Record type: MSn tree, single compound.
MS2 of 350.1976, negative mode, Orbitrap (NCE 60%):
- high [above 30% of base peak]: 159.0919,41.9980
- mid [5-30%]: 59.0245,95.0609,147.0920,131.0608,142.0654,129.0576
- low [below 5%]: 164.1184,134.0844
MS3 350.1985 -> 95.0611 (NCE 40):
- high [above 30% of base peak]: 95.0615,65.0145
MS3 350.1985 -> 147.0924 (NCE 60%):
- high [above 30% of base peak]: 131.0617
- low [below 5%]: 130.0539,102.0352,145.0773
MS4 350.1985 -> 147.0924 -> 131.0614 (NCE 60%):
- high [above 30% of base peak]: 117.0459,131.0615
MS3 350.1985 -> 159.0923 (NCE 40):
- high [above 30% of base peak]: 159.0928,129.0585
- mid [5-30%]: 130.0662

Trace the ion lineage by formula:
C20H24N5O- -(C15H17N3O)-> C5H7N2-
C20H24N5O- -(C11H13N3O)-> C9H11N2- -(CH4)-> C8H7N2-
C20H24N5O- -(C10H13N3O)-> C10H11N2-
PRECURSOR_TYPE: [M-H]-
Determine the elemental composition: C20H25N5O
Suggested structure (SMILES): c1cccc2[nH]cc(CCNC(=O)N3CCCC3c3c(C)n[nH]c3C)c12
Name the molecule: 2-(3,5-dimethyl-1H-pyrazol-4-yl)-N-[2-(1H-indol-3-yl)ethyl]pyrrolidine-1-carboxamide
